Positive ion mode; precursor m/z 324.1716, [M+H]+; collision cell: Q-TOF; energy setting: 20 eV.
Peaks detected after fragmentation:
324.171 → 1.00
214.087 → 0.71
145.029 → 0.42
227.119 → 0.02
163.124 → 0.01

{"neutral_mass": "323.1634", "formula": "C19H21N3O2", "precursor_ion": "C19H22N3O2+", "fragments": "214.087 C13H12NO2+, 145.029 C9H5O2+", "smiles": "Cc1nn(C)c(C)c1C1CCCN1C(=O)c1cc2ccccc2o1", "name": "4-[1-(1-benzofuran-2-carbonyl)pyrrolidin-2-yl]-1,3,5-trimethyl-1H-pyrazole"}
